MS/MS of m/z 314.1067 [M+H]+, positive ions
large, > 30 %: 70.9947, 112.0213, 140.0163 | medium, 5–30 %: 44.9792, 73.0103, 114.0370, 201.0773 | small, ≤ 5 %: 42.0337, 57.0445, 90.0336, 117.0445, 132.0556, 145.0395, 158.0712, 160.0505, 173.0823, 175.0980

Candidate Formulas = C15H15N5OS (-1.0 ppm), C10H15F4N5S (+3.2 ppm), C14H19NO5S (+3.3 ppm), C17H16ClN3O (+3.9 ppm), C9H17ClF5N3O (+4.4 ppm); 22 CHNOPSFCl formulas within 5 ppm
Formula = C15H15N5OS
Fragments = 201.0773 C10H9N4O+; 158.0712 C9H8N3+; 140.0163 C6H6NOS+; 114.0370 C5H8NS+; 112.0213 C5H6NS+
Groups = amide; benzene ring; thiazole
Smiles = [nH]1nc(-c2cccc(NC(=O)c3sc(C)nc3C)c2)nc1C
Instrument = Orbitrap ID-X
Collision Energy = NCE 60%
